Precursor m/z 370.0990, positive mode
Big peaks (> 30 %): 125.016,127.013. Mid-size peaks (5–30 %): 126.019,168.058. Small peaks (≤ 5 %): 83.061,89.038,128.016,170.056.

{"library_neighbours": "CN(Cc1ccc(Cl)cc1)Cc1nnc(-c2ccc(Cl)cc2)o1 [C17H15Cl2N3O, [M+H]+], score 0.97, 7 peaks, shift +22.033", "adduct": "[M+H]+", "formula": "C16H20ClN3O3S", "smiles": "N1(Cc2cccc(Cl)c2)CCN(S(=O)(=O)c2c(C)noc2C)CC1", "instrument": "Bruker timsTOF Pro 2", "collision_energy": "40 eV", "ccs": "182.7"}
